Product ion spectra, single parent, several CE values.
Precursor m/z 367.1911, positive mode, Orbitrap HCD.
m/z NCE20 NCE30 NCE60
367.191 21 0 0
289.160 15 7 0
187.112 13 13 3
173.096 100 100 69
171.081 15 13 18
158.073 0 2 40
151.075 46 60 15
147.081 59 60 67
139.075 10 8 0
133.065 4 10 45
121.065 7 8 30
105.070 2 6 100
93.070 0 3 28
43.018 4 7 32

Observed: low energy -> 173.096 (C12H13O+) base peak; high energy -> 105.070 (C8H9+) base peak.
Determine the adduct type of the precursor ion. [M+H]+. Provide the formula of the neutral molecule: C23H26O4. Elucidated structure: CC(=O)OCC(=O)C1=CCC2C3CCC4=CC(=O)C=CC4(C)C3=CCC12C.
